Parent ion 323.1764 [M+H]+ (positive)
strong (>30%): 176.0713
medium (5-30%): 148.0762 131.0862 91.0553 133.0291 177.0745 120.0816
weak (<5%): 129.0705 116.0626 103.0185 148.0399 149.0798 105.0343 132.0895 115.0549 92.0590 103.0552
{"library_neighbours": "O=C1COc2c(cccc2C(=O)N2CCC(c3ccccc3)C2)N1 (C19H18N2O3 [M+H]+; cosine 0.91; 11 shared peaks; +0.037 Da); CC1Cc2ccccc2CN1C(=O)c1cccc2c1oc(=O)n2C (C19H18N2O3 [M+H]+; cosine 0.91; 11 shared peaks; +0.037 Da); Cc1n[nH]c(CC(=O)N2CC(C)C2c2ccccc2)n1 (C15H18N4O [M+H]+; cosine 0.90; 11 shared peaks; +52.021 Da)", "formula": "C20H22N2O2", "smiles": "C1CCC(c2ccccc2)N1C(=O)c1cccc(C(=O)N(C)C)c1", "instrument": "Bruker timsTOF Pro 2", "collision_energy": "40 eV"}
